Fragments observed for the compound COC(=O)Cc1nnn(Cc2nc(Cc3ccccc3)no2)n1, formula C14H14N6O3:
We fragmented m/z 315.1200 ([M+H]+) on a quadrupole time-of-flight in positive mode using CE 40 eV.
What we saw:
strong (>30%): 91.0554 [C7H7+] 132.0691 [C8H8N2+] 133.0762 [C8H9N2+] 159.0562 [C9H7N2O+]
medium (5-30%): 99.0563 [C4H7N2O+] 100.0403 106.0661 116.0505 117.0578 127.0526 130.0661 131.0616 [C8H7N2+] 132.0451 170.0719 171.0795 199.0745
CCS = 172.1
